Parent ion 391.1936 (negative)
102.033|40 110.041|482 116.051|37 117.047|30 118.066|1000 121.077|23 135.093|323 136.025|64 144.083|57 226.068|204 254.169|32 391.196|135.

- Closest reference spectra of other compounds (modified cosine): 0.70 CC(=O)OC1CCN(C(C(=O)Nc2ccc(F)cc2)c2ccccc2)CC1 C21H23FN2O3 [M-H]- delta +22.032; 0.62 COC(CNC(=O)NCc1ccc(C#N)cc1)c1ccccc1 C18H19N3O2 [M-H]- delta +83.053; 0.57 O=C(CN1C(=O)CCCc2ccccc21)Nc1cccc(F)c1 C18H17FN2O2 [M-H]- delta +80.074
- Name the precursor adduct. [M-H]-
- Neutral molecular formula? C23H25FN4O
- Main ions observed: 226.068 C14H9FNO-, 118.066 C8H8N-, 110.041 C6H5FN-, 102.033 C7H4N-
- Write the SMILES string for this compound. Cn1nccc1C1CCN(C(C(=O)Nc2ccc(F)cc2)c2ccccc2)CC1
- Instrument: Bruker timsTOF Pro 2
- CE: 40 eV
- Collision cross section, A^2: 204.9
